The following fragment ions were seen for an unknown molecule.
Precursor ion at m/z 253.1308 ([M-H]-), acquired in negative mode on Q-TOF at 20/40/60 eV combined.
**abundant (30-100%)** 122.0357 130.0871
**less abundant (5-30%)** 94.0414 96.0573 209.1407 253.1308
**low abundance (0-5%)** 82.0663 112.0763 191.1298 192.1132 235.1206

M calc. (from [M-H]-): 253.1308 + 1.0073 = 254.1381 Da
10 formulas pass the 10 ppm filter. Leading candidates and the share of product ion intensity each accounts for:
C11H18N4O3 +0.7 ppm, 100%
C8H19FN4O4 -3.8 ppm, 61%
C6H19ClN8O +4.1 ppm, 58%
C9H23N2O4P -5.8 ppm, 71%
Best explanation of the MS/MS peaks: C11H18N4O3 (+0.7 ppm, RDBE 5).
Peak-by-peak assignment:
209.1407 C10H17N4O-, loss of carbon dioxide (CO2)
191.1298 C10H15N4-, loss of CH2O3
130.0871 C6H12NO2-, loss of C5H5N3O
122.0357 C5H4N3O-, loss of C6H13NO2
96.0573 C4H6N3-, loss of C7H11NO3
94.0414 C4H4N3-, loss of C7H13NO3
These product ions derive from Cc1n[nH]c(CC(=O)NC(CC(C)C)C(=O)O)n1, molecular formula C11H18N4O3.
